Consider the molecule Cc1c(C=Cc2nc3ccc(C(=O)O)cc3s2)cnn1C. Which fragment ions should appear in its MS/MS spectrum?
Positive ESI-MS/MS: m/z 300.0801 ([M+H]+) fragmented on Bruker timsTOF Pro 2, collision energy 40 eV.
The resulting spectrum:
Product m/z	INTENSITY
300.0810	100
284.0503	28
270.0368	25
269.0385	63
256.0434	35
245.0377	15
242.0284	16
224.0409	18
218.0276	23
217.0205	27
192.0123	24
121.0769	25
CCS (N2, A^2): 173.8
